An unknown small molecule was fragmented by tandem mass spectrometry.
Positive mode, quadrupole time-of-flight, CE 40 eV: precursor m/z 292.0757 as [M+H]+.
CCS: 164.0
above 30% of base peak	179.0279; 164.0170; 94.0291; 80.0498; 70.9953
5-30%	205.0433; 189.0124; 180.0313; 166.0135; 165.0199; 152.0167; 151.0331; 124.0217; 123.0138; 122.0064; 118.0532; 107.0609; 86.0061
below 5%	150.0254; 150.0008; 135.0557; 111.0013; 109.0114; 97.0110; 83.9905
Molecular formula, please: C13H13N3O3S. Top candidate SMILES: CCCc1nn(Cc2csc(-c3ccoc3)n2)c(=O)o1.
